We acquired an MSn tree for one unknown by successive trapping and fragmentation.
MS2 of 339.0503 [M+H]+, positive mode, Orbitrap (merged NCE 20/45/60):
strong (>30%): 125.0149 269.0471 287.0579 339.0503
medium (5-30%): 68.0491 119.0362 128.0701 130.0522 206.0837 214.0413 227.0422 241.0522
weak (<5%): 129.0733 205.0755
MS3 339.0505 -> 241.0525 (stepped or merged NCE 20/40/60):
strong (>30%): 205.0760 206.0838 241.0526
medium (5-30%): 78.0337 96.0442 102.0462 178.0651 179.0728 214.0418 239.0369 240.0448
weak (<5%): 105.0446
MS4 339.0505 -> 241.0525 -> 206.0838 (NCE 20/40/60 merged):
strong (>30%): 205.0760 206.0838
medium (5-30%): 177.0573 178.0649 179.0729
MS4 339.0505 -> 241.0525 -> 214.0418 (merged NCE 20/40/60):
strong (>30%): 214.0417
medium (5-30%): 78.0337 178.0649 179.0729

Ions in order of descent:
C16H11ClF3N2O+ -(C2HF3O)-> C14H10ClN2+ -(Cl)-> C14H10N2+
C16H11ClF3N2O+ -(C2HF3O)-> C14H10ClN2+ -(CHN)-> C13H9ClN+
- From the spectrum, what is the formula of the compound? C16H10ClF3N2O
- 2D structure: c1ccn2c(Cc3ccc(Cl)cc3)nc(C(=O)C(F)(F)F)c2c1
